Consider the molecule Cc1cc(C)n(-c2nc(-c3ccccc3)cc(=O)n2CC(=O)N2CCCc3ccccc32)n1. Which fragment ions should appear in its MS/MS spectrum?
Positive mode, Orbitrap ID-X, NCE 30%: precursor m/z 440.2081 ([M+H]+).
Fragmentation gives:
intense, 30-100%:
279.124 [C16H15N4O+]; 307.119 [C17H15N4O2+]
moderate, 5-30%:
109.076; 118.065 [C8H8N+]; 146.060 [C9H8NO+]; 174.091 [C11H12NO+]; 267.124 [C15H15N4O+]; 440.207 [C26H26N5O2+]
faint, 0-5%:
146.096 [C10H12N+]
